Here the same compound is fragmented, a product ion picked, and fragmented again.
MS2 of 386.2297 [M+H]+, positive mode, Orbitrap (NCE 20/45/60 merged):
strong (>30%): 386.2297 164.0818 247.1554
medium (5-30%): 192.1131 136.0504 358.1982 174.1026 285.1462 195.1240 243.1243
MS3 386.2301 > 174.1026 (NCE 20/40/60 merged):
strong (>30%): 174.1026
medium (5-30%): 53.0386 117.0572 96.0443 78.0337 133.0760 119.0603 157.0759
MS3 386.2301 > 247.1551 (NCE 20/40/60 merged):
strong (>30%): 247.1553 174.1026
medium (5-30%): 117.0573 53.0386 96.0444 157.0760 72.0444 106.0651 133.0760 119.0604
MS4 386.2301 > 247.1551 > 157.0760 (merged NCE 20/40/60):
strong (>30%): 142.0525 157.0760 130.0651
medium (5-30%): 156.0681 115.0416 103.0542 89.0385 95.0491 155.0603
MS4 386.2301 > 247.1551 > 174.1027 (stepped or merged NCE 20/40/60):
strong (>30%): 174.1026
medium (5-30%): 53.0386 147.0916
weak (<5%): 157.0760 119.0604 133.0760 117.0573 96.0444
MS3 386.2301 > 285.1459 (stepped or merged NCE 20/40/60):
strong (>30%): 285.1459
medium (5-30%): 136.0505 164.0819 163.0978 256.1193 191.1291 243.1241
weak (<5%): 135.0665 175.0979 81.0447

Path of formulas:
C19H28N7O2+ -(C9H16N4O2)-> C10H12N3+
C19H28N7O2+ -(C6H9N3O)-> C13H19N4O+ -(C3H10N2O)-> C10H9N2+
C19H28N7O2+ -(C6H9N3O)-> C13H19N4O+ -(C3H7NO)-> C10H12N3+
C19H28N7O2+ -(C5H11NO)-> C14H17N6O+
Chemical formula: C19H27N7O2. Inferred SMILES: CCOc1ccnc(NC2CCN(c3nc(C(=O)N(C)C)nc(C)c3C)C2)n1.
